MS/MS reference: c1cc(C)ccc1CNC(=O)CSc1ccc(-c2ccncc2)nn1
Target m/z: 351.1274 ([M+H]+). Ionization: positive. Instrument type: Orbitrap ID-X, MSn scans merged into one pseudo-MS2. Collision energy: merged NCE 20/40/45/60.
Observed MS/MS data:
104.049 183
105.070 148
131.060 127
143.073 131
202.043 999
204.059 192
230.038 501
351.127 275
